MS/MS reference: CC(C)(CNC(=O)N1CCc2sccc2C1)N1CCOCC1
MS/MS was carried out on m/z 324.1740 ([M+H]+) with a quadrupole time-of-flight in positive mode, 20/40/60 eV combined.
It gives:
324.174	82	C16H26N3O2S+
239.104	5
237.106	70	C12H17N2OS+
185.129	26	C9H17N2O2+
168.029	6
166.033	100	C8H8NOS+
151.009	12	C7H5NOS+
148.022	42	C8H6NS+
140.053	10	C7H10NS+
139.022	7
138.038	6	C7H8NS+
123.027	28	C7H7S+
111.027	44	C6H7S+
104.050	5
88.076	12	C4H10NO+
79.054	4	C6H7+
CCS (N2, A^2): 178.1
